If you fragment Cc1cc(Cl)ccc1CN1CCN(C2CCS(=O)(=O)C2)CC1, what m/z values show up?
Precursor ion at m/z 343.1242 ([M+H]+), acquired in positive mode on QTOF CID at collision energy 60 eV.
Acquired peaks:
77.0386 26 C6H5+
84.0684 2 C4H8N2+
102.0466 4 C8H6+
103.0543 48 C8H7+
104.0618 21 C8H8+
139.0313 100 C8H8Cl+
CCS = 179.3
